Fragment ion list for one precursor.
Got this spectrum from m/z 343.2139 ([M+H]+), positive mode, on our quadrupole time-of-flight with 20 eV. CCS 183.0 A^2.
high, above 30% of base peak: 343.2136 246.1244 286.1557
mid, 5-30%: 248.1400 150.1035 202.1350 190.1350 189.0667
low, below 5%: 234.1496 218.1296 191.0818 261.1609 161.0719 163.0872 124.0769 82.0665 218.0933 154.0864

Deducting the [M+H]+ adduct from the precursor gives 343.2139 - 1.0073 = 342.2066 Da.
10 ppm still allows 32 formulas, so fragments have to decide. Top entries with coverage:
C12H26N10S +1.1 ppm, 99%
C19H26N4O2 +3.1 ppm, 100%
C12H23FN10O +7.6 ppm, 100%
NOTE: C19H26N4O2 and C12H23FN10O tie on coverage -> reporting C19H26N4O2 (+3.1 ppm, RDBE 9)
Peak-by-peak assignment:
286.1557 C16H20N3O2+, loss of C3H7N
248.1400 C13H18N3O2+, loss of C6H9N
246.1244 C13H16N3O2+, loss of C6H11N
202.1350 C12H16N3+, loss of C7H11NO2
190.1350 C11H16N3+, loss of C8H11NO2
189.0667 C10H9N2O2+, loss of C9H18N2
150.1035 C8H12N3+, loss of C11H15NO2
Interpreted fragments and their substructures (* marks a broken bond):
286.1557 *C(=O)CCC(C(=O)N1CC=C(C)CC1)C(*)c1nccn1C
248.1400 *C(=O)C1CCC(=O)N(C2CC2)C1c1nccn1C
246.1244 *C(=O)C1CCC(=O)N(C2CC2)C1c1nccn1C
150.1035 *C(c1nccn1C)N(*)C1CC1
Result: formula C19H26N4O2, SMILES CC1=CCN(C(=O)C2CCC(=O)N(C3CC3)C2c2nccn2C)CC1
